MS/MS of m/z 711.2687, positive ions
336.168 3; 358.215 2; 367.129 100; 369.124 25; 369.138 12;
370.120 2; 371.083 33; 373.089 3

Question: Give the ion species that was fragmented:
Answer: [2M+Na]+
Question: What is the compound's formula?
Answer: C18H21ClN4O
Question: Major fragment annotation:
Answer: 367.129 C18H21ClN4NaO+
Question: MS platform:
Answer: Bruker timsTOF Pro 2
Question: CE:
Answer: 20 eV
Question: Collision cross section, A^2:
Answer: 264.6
